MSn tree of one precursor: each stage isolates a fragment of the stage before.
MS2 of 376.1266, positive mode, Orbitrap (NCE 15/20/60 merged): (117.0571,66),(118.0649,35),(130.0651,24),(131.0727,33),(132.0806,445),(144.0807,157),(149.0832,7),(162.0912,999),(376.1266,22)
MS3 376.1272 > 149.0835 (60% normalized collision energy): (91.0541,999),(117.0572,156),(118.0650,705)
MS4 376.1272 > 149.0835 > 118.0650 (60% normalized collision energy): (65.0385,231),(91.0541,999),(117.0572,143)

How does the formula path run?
C19H17F3N3O2+ -(C10H6F3N2O)-> C9H11NO+ -(CH3O)-> C8H8N+
Adduct: [M+H]+
Formula: C19H16F3N3O2
Smiles: OCC1CN(Cc2nc(-c3cccc(C(F)(F)F)c3)no2)c2ccccc21
